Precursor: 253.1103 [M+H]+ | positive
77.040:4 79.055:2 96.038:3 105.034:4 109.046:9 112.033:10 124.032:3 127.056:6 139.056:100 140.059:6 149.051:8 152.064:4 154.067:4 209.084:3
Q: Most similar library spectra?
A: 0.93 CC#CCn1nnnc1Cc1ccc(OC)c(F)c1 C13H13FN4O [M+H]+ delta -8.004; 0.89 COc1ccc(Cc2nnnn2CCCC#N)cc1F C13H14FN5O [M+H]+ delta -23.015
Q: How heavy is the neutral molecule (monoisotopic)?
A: 252.1023
Q: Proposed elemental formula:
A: C11H13FN4O2
Q: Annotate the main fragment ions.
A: 139.056 C8H8FO+; 127.056 C7H8FO+; 109.046 C7H6F+; 105.034 C7H5O+; 96.038 C6H5F+
Q: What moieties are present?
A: alcohol; methoxy; benzene ring; aryl fluoride
Q: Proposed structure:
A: COc1ccc(Cc2nnnn2CCO)cc1F
Q: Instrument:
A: Bruker timsTOF Pro 2
Q: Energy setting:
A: 40 eV
Q: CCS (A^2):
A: 158.7
